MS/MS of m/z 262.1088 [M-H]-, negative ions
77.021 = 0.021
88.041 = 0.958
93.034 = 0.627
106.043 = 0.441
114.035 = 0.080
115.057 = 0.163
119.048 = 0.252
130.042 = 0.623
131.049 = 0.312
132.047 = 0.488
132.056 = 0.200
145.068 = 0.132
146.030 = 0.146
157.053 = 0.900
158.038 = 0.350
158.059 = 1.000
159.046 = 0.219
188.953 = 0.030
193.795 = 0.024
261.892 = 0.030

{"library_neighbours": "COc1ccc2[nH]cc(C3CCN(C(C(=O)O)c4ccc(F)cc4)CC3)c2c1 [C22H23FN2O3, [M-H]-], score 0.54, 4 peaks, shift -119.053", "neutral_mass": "263.1158", "candidate_formulas": "C14H17NO4 (+1.2 ppm), C7H17N7O2S (-1.4 ppm), C11H18FNO5 (-3.1 ppm), C7H14F5N5 (-3.3 ppm); 14 CHNOPSFCl formulas within 10 ppm", "formula": "C14H17NO4", "groups": "carboxylic acid; amide; methoxy; benzene ring", "smiles": "COc1ccccc1C1CC1C(=O)NC(C)C(=O)O", "name": "(2R)-2-{[2-(2-methoxyphenyl)cyclopropyl]formamido}propanoic acid", "instrument": "Bruker timsTOF Pro 2", "collision_energy": "60 eV", "ccs": "166.1"}
